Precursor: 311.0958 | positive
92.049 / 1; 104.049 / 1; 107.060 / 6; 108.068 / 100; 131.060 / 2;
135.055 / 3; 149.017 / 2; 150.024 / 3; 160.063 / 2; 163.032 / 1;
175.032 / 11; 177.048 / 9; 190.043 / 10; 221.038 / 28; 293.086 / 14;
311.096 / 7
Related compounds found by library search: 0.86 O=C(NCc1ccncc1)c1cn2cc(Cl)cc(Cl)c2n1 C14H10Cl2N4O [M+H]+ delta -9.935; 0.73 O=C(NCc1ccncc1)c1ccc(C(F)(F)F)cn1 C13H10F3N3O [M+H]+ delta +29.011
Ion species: [M+H]+
Monoisotopic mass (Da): 310.0888
Best-fit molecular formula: C16H14N4OS
Annotate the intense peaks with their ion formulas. 293.086 C16H13N4S+; 190.043 C9H8N3S+; 177.048 C9H9N2S+; 175.032 C9H7N2S+; 135.055 C7H7N2O+; 108.068 C6H8N2+; 107.060 C6H7N2+
NEUTRAL_LOSSES: H2O (water) to 293.086
In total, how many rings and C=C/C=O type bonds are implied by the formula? 12
Propose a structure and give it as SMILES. O=C(NCc1ccncc1)c1csc(Nc2ccccc2)n1
Instrument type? Orbitrap ID-X
Which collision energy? NCE 45
